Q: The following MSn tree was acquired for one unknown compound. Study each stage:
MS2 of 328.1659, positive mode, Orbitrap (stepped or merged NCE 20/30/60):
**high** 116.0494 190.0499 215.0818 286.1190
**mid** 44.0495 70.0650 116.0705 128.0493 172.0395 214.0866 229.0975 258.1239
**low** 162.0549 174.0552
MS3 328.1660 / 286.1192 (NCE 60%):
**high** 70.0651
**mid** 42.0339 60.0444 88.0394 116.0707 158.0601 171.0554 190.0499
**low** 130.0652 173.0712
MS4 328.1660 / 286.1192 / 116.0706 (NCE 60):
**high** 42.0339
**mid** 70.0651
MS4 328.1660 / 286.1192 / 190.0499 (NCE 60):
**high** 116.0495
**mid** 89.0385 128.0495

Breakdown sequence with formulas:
C18H22N3O3+, minus C3H6 gives C15H16N3O3+
Which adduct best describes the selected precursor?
[M+H]+
Give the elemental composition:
C18H21N3O3
Putative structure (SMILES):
CCCOc1nc2ccccc2cc1C(=O)N1CCCNC(=O)C1
